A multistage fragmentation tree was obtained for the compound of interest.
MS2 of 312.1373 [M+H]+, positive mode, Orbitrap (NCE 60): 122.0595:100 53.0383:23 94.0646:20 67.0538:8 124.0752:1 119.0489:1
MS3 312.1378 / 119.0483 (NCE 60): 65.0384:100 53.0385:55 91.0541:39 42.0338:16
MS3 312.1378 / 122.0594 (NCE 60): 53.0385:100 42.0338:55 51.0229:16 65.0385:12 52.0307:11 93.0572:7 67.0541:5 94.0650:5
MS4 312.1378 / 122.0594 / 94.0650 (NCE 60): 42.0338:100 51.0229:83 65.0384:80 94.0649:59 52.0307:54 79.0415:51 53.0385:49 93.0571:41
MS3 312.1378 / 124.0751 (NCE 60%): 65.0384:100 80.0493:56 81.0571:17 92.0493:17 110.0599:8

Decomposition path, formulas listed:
C14H22N3O3S+, minus C7H14N2O2S gives C7H8NO+, minus CO gives C6H8N+
C14H22N3O3S+, minus C7H12N2O2S gives C7H10NO+
FORMULA: C14H21N3O3S
NAME: 1-(CYCLOPROPANESULFONYL)-4-[(6-METHOXYPYRIDIN-3-YL)METHYL]PIPERAZINE
SMILES: COc1ccc(CN2CCN(S(=O)(=O)C3CC3)CC2)cn1
